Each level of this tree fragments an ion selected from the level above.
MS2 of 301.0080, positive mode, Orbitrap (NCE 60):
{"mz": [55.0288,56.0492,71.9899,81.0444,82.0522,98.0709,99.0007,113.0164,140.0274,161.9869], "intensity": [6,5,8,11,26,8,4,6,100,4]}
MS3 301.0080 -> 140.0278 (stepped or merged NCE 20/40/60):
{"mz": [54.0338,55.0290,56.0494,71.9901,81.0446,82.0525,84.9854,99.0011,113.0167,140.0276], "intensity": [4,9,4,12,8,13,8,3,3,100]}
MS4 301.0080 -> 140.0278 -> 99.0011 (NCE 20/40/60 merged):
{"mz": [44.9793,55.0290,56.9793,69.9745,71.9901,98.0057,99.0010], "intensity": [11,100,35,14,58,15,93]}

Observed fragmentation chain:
C11H11Cl2N4S+ -(C6H5Cl2N)-> C5H6N3S+ -(C2H3N)-> C3H3N2S+
ADDUCT: [M+H]+
FORMULA: C11H10Cl2N4S
SMILES: Cc1cc2n(n1)SC(Nc1cc(Cl)ccc1Cl)N2
